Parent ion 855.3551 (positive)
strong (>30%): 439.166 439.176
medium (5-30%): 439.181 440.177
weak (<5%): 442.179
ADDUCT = [2M+Na]+
NEUTRAL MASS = 416.1824
FORMULA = C22H23F3N4O
INSTRUMENT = Bruker timsTOF Pro 2
COLLISION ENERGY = 40 eV
CCS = 279.2
